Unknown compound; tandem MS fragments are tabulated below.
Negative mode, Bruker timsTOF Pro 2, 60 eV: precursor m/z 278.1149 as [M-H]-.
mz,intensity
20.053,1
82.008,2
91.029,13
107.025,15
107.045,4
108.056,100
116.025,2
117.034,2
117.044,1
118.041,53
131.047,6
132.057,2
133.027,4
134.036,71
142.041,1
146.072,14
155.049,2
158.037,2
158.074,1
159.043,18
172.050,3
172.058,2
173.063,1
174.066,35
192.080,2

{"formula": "C13H17N3O4", "smiles": "CC(=O)Nc1ncccc1NC(=O)C1OCCOC1C", "name": "rac-(2R,3R)-N-(2-acetamidopyridin-3-yl)-3-methyl-1,4-dioxane-2-carboxamide"}
